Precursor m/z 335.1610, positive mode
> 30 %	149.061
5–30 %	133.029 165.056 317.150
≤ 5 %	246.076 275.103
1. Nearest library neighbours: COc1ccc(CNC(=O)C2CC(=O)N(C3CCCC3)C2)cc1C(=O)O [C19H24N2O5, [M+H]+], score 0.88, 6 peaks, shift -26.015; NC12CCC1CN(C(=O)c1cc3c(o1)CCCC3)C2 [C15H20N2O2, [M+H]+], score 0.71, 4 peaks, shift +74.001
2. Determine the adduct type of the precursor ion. [M+H]+
3. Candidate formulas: C18H26N2S2 (-0.1 ppm), C16H28FO2PS (+1.7 ppm), C17H22N2O5 (+2.5 ppm); 47 CHNOPSFCl formulas within 10 ppm
4. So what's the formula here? C17H22N2O5
5. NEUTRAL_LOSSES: H2O (water) to 317.150
6. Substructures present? carboxylic acid; amide; lactam; methoxy; benzene ring
7. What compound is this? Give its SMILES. COc1ccc(CNC(=O)C2CC(=O)N(C(C)C)C2)cc1C(=O)O
8. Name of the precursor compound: 2-methoxy-5-({[5-oxo-1-(propan-2-yl)pyrrolidin-3-yl]formamido}methyl)benzoic acid
9. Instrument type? Bruker timsTOF Pro 2
10. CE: 40 eV
11. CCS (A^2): 172.9
